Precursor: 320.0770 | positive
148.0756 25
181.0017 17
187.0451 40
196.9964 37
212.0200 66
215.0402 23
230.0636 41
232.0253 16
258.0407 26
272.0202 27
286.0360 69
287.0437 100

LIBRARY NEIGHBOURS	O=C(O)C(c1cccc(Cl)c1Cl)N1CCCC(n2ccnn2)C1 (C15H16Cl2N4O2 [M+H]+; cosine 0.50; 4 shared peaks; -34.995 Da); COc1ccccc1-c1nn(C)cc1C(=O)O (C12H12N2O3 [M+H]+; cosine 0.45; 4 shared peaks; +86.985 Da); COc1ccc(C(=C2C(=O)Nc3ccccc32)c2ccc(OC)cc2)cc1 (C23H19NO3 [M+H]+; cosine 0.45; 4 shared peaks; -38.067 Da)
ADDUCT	[M+H]+
NEUTRAL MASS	319.0701
CANDIDATE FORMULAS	C16H17NO2S2 (-1.1 ppm), C10H20Cl2FN3OS (+2.8 ppm), C9H14FN7OS2 (+3.7 ppm), C9H14N5O6P (+4.9 ppm); 32 CHNOPSFCl formulas within 5 ppm
FORMULA	C16H17NO2S2
SMILES	COc1ccc(-n2c(C)cc(SC)c(C(C)=O)c2=S)cc1
INSTRUMENT	Orbitrap ID-X
COLLISION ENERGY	60% (normalized)
